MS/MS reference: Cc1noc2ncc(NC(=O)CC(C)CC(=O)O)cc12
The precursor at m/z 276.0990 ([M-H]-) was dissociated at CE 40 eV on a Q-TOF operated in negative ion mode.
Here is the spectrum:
133.0282: 999
160.0151: 515
132.0200: 45
174.0338: 38
175.0513: 33
190.0621: 31
149.0355: 27
106.0166: 26
216.0779: 23
159.0556: 21
Collision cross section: 164.8
